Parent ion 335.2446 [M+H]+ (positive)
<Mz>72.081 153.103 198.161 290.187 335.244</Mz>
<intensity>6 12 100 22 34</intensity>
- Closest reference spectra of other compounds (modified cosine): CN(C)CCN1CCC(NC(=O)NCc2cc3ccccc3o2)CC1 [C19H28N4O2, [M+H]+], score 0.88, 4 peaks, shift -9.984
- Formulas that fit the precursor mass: C18H30N4O2 (+1.3 ppm), C15H31FN4O3 (-2.1 ppm), C16H35N2O3P (-3.6 ppm), C17H35ClN2O2 (-4.1 ppm); 14 CHNOPSFCl formulas within 10 ppm
- Proposed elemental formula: C18H30N4O2
- Proposed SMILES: CN(C)CCN1CCC(NC(=O)N2CCCc3occc3C2)CC1
- Which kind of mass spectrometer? Bruker timsTOF Pro 2
- Which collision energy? 20 eV
- CCS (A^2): 179.7
